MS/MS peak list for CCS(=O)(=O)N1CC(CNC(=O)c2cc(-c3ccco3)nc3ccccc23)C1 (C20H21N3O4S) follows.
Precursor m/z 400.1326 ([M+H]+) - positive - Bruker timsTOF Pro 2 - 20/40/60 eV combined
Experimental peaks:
166.066 5 C12H8N+
167.074 7
168.081 4 C12H10N+
194.062 12
195.069 23
222.066 20
223.102 2
224.105 6
251.101 16
279.114 39 C17H15N2O2+
400.135 100 C20H22N3O4S+
